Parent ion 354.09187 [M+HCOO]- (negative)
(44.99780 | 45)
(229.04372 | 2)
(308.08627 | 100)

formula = C17H15N3OS
name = N-{[4-(4-METHYL-1,3-THIAZOL-2-YL)PHENYL]METHYL}PYRIDINE-3-CARBOXAMIDE
smiles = Cc1csc(-c2ccc(CNC(=O)c3cccnc3)cc2)n1
instrument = Orbitrap ID-X
collision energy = 20% (normalized)
